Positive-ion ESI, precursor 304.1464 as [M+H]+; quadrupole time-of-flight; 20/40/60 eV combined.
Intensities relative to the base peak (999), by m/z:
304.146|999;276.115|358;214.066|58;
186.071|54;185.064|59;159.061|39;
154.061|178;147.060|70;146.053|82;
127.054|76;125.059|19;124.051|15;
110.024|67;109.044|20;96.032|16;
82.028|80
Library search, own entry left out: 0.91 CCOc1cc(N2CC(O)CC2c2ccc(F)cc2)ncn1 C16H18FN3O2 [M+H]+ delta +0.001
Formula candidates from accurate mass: C9H18FN9S (+0.4 ppm), C16H18FN3O2 (+2.7 ppm), C15H23ClFNO2 (-3.3 ppm); 27 CHNOPSFCl formulas within 10 ppm
Which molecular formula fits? C16H18FN3O2
Annotate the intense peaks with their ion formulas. 276.115 C14H15FN3O2+; 154.061 C6H8N3O2+; 147.060 C10H8F+; 146.053 C10H7F+; 127.054 C10H7+; 82.028 C4H4NO+
Give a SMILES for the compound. CCOc1cc(N2CC(O)CC2c2cccc(F)c2)ncn1
